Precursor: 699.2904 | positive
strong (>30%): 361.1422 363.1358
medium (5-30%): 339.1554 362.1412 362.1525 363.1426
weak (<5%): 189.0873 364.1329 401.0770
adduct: [2M+Na]+
formula: C16H23ClN4O2
instrument: Bruker timsTOF Pro 2
collision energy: 60 eV
ccs: 253.4
